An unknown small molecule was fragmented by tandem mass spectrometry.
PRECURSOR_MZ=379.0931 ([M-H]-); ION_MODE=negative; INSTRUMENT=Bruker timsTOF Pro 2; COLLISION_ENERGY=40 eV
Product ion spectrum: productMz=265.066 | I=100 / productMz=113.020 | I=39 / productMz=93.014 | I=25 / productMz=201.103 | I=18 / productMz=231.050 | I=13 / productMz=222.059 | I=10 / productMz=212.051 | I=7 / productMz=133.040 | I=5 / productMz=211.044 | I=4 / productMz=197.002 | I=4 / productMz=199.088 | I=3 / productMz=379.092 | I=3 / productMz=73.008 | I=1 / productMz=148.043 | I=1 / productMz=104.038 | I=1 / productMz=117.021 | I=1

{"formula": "C18H18F2N2O3S", "smiles": "C1CCC(NS(=O)(=O)c2ccc(NC(=O)c3ccc(F)cc3F)cc2)C1"}
